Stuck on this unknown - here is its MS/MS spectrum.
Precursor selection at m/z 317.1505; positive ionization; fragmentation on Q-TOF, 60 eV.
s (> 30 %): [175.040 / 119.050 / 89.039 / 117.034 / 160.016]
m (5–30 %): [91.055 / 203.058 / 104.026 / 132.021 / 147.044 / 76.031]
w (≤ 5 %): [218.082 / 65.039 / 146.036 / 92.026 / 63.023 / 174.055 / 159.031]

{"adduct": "[M+H]+", "neutral_mass": "316.1423", "precursor_ion": "C17H21N2O4+", "fragments": "175.040 C10H7O3+, 119.050 C8H7O+, 89.039 C7H5+", "formula": "C17H20N2O4", "rdbe": "9", "groups": "amide, lactam, methoxy, benzene ring, piperazine, furan", "smiles": "CCCC1C(=O)NCCN1C(=O)c1cc2cccc(OC)c2o1"}
